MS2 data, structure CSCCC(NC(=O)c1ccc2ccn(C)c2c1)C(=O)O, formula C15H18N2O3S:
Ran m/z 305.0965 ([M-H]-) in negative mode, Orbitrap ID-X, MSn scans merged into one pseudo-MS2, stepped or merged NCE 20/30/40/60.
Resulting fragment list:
<mz>46.9955 130.0657 169.0400 172.0760 184.0633 185.0710 186.0915 199.0866 213.1022 257.0915 261.1049 305.0944</mz>
<rel_int>100 5 6 13 8 5 7 64 68 43 23 79</rel_int>
<ion>"CH3S-" "C9H8N-" "C10H5N2O-" "C11H10NO-" "C11H8N2O-" "C11H9N2O-" "C12H12NO-" "C12H11N2O-" "C13H13N2O-" "C14H13N2O3-" "C14H17N2OS-" "C15H17N2O3S-"</ion>
